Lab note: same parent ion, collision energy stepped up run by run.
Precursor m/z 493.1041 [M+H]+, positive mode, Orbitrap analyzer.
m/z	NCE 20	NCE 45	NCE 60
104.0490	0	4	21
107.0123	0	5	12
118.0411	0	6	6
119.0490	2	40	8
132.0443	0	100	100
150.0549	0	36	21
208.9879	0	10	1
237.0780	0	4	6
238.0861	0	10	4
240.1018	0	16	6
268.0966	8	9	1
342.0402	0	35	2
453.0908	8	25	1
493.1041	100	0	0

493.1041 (C23H20F3N2O5S+) is most intense at low collision energy but is overtaken by 132.0443 (C8H6NO+) at high collision energy.
Fragments: 453.0908 C23H18FN2O5S+, 342.0402 C15H11F3NO3S+, 240.1018 C15H14NO2+, 238.0861 C15H12NO2+, 208.9879 C7H4F3O2S+, 150.0549 C8H8NO2+, 132.0443 C8H6NO+, 119.0490 C8H7O+
Formula: C23H19F3N2O5S
Smiles: O=S(=O)(NCc1ccc(C(=O)Nc2ccc3c(c2)OCCO3)cc1)c1cccc(C(F)(F)F)c1
